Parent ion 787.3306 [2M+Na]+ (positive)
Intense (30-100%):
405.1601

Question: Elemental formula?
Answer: C19H24F2N2O4
Question: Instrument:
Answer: Bruker timsTOF Pro 2
Question: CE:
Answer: 40 eV
Question: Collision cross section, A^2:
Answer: 271.6
